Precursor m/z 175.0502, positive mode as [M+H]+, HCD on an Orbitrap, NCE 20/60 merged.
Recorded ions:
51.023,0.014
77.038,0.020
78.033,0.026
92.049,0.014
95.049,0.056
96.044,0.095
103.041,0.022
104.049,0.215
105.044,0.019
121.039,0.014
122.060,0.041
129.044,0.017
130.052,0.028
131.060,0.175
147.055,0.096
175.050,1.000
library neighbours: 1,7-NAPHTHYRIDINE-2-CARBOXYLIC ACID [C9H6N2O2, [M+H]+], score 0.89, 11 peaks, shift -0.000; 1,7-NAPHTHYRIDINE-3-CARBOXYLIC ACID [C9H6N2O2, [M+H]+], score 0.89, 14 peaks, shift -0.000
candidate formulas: C9H6N2O2 (0.0 ppm), C6H10ClF3 (+3.5 ppm), C4H7ClN6 (+4.9 ppm)
formula: C9H6N2O2
fragments: 147.055 C8H7N2O+, 131.060 C8H7N2+
neutral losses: CO (carbon monoxide) to 147.055, CO2 (carbon dioxide) to 131.060
rdbe: 8
smiles: O=C(O)c1ccnc2ncccc12
